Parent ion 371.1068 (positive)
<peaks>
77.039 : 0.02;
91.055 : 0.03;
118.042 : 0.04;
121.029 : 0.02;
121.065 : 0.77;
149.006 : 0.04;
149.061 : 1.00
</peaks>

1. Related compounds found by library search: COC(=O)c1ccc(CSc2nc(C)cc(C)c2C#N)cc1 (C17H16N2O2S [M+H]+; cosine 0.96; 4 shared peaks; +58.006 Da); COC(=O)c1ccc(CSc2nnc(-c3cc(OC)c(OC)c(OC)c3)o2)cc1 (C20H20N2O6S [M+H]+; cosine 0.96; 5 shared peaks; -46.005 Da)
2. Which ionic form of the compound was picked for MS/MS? [M+H]+
3. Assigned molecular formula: C19H18N2O4S
4. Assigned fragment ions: 149.061 C9H9O2+, 149.006 C8H5OS+, 121.065 C8H9O+, 118.042 C8H6O+
5. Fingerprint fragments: 91.055 = benzyl/tropylium, 77.039 = phenyl
6. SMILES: CCOc1ccccc1-c1nnc(SCc2ccc(C(=O)OC)cc2)o1
7. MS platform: Bruker timsTOF Pro 2
8. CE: 40 eV
9. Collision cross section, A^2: 185.3
